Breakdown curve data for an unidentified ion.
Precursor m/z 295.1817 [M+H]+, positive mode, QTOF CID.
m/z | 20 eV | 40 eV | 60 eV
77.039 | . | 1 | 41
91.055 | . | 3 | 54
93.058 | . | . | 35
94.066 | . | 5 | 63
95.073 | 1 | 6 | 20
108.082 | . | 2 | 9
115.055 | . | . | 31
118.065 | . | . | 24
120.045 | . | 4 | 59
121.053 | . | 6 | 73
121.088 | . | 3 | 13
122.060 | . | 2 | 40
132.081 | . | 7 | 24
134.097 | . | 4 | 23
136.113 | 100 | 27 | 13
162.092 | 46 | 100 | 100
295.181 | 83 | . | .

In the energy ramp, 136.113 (C9H14N+) starts as the base peak and 162.092 (C10H12NO+) ends as it.
Neutral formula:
C19H22N2O
Translate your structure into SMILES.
C1Cc2ccc(NC(=O)c3cc(C)n(C4CC4)c3C)cc2C1
